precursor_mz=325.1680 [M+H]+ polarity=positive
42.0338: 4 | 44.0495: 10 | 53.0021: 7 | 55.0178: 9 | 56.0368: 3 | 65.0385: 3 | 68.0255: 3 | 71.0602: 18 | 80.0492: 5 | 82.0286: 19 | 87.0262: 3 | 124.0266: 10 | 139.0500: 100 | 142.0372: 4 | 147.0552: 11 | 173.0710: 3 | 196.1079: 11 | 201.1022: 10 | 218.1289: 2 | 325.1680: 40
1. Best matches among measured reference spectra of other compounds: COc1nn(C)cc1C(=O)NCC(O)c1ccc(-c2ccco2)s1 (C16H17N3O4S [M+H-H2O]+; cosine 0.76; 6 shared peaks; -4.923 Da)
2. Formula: C15H24N4O2S
3. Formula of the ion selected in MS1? C15H25N4O2S+
4. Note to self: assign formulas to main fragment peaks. 196.1079 C9H14N3O2+, 147.0552 C8H7N2O+, 139.0500 C6H7N2O2+, 124.0266 C5H4N2O2+, 82.0286 C4H4NO+, 71.0602 C3H7N2+, 55.0178 C3H3O+, 44.0495 C2H6N+
5. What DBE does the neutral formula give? 6
6. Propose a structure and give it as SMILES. COc1nn(C)cc1C(=O)N1CCCN(C2CCSC2)CC1
7. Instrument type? Orbitrap ID-X, MSn scans merged into one pseudo-MS2
8. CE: stepped or merged NCE 20/30/40/45/60
